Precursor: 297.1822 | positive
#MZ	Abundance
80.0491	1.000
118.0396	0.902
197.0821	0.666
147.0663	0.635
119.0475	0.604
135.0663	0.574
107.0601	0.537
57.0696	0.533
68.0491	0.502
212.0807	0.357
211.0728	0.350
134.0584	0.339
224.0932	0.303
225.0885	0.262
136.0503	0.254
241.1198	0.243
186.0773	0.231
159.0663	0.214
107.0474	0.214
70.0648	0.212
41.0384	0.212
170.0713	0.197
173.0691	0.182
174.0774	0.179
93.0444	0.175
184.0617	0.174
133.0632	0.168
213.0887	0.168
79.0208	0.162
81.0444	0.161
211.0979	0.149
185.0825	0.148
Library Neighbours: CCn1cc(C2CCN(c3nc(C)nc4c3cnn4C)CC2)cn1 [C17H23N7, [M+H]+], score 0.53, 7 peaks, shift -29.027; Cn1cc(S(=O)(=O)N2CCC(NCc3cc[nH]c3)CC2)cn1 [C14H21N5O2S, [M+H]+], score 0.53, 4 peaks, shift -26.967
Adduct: [M+H]+
Candidate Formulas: C16H20N6 (-0.1 ppm), C18H23F3 (-0.9 ppm), C13H29FN2S2 (-2.3 ppm), C15H24N2O4 (+4.4 ppm); 11 CHNOPSFCl formulas within 5 ppm
Formula: C16H20N6
Smiles: CC(C)Cn1ncc(Nc2ncnc3[nH]ccc23)c1C1CC1
Instrument: Orbitrap ID-X
Collision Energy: NCE 60
